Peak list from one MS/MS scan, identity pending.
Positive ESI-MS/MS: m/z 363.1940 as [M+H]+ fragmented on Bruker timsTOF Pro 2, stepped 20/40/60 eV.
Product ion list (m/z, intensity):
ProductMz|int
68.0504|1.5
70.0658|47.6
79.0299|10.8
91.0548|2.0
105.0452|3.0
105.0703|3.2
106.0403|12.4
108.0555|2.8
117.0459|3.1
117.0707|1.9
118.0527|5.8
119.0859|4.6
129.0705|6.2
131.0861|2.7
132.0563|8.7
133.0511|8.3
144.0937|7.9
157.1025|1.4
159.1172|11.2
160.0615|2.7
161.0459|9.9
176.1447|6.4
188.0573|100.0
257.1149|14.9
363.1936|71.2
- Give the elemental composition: C20H22N6O
- Propose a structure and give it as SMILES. Cc1cccc(C)c1C1CCCN1C(=O)Nc1cnn(-c2ncccn2)c1
- Best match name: 2-(2,6-dimethylphenyl)-N-[1-(pyrimidin-2-yl)-1H-pyrazol-4-yl]pyrrolidine-1-carboxamide
